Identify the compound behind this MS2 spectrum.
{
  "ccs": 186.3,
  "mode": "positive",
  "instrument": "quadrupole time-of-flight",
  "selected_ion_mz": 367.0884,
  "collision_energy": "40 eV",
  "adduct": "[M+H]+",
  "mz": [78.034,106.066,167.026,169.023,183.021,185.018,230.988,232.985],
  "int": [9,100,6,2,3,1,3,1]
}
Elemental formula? C17H19ClN2O3S. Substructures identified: sulfonamide, benzene ring, pyridine, aryl chloride. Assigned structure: CC1Cc2cc(S(=O)(=O)N(C)C(C)c3ccccn3)cc(Cl)c2O1.
